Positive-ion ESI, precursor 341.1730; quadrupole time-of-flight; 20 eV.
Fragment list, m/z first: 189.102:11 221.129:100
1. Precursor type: [M+H]+
2. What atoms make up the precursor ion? C17H21N6O2+
3. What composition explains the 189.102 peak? C11H13N2O+
4. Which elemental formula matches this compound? C17H20N6O2
5. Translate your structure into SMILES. COc1cccc(CN2CC(OC)CC2c2nnc3cnccn23)n1
